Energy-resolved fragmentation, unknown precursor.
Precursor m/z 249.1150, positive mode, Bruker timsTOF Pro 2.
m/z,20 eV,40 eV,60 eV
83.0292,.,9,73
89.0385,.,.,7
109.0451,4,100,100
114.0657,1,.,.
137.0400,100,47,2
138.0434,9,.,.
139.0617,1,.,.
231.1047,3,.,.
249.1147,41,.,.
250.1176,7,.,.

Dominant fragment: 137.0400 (C8H6FO+) at low energy, 109.0451 (C7H6F+) at high energy.
adduct	[M+H]+
fragments	137.0400 C8H6FO+; 109.0451 C7H6F+
formula	C12H13FN4O
smiles	Cc1ccc(F)cc1C(=O)Nc1nnc(C)n1C
name	N-(4,5-dimethyl-4H-1,2,4-triazol-3-yl)-5-fluoro-2-methylbenzamide
